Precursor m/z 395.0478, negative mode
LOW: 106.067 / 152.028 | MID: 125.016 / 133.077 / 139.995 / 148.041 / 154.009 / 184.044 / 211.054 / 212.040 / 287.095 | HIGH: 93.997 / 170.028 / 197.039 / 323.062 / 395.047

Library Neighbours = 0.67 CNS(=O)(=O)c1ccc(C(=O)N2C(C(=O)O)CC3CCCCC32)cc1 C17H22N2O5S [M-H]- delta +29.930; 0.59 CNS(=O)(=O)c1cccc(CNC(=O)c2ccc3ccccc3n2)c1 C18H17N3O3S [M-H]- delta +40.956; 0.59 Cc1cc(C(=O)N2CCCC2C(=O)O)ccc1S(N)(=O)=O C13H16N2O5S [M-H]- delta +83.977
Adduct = [M-H]-
Candidate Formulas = C17H17ClN2O5S (+1.0 ppm), C13H16ClF2N4O4P (-3.8 ppm), C14H21ClN2O5S2 (-7.5 ppm), C13H27Cl2O3PS2 (+8.7 ppm); 233 CHNOPSFCl formulas within 10 ppm
Formula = C17H17ClN2O5S
Fragments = 323.062 C15H16ClN2O2S-; 197.039 C8H9N2O2S-; 170.028 C7H8NO2S-; 125.016 C7H6Cl-; 93.997 CH4NO2S-
Name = 2-{N-[(4-chlorophenyl)methyl]-1-[4-(methylsulfamoyl)phenyl]formamido}acetic acid
Smiles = CNS(=O)(=O)c1ccc(C(=O)N(CC(=O)O)Cc2ccc(Cl)cc2)cc1
Instrument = Bruker timsTOF Pro 2
Collision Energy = stepped 20/40/60 eV
Ccs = 195.9
